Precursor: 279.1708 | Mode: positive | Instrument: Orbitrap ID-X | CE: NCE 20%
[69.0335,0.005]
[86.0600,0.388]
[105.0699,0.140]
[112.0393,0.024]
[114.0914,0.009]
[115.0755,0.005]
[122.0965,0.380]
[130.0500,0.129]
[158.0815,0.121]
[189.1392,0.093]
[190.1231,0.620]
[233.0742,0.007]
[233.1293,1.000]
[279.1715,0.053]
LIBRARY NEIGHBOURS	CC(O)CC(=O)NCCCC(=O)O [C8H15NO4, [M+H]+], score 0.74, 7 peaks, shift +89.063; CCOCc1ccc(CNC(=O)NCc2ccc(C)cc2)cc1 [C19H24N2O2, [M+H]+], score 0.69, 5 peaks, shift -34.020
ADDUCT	[M+H]+
FORMULA	C15H22N2O3
FRAGMENTS	233.1293 C13H17N2O2+, 190.1231 C12H16NO+, 122.0965 C8H12N+, 105.0699 C8H9+, 86.0600 C4H8NO+
RDBE	6
GROUPS	amide, carbamate, benzene ring
NAME	santacruzamate A
SMILES	CCOC(=O)NCCCC(=O)NCCc1ccccc1
